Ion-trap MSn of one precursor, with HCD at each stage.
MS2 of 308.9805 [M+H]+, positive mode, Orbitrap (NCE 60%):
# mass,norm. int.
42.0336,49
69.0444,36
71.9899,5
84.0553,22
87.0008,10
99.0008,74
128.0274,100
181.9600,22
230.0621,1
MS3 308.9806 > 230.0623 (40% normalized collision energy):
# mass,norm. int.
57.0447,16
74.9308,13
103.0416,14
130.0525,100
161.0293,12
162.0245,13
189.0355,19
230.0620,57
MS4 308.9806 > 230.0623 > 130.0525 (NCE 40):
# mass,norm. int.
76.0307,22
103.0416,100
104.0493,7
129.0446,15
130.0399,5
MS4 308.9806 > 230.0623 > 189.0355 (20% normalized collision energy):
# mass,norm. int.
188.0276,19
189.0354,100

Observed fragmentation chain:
C11H10BrN4S+ -(Br)-> C11H10N4S+ -(C2H3N)-> C9H7N3S+
Question: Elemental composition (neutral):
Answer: C11H9BrN4S
Question: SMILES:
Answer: Cc1nnc2n1N=C(c1ccc(Br)cc1)CS2
